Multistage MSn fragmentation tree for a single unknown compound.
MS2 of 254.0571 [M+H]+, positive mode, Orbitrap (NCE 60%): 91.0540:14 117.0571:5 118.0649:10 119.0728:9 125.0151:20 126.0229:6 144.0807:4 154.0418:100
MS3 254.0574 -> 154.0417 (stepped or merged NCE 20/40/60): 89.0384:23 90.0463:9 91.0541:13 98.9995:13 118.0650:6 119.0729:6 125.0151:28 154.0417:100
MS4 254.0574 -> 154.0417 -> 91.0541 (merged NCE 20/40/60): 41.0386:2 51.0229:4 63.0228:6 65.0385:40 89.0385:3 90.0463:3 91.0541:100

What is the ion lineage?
C12H13ClNO3+ -(C4H4O3)-> C8H9ClN+ -(CH2ClN)-> C7H7+
1. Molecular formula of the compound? C12H12ClNO3
2. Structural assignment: Cc1ccc(Cl)cc1N1CC(C(=O)O)CC1=O
